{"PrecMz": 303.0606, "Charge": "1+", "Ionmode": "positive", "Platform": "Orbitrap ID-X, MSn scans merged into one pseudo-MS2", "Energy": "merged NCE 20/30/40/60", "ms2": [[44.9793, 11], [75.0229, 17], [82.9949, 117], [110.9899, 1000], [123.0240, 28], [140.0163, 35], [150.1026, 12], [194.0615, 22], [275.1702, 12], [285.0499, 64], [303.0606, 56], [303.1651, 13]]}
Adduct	[M+H]+
Neutral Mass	302.0525
Formula	C15H11FN2O2S
Neutral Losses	H2O (water) to 285.0499
Smiles	O=C(NCc1cc(-c2ccccc2F)on1)c1cccs1
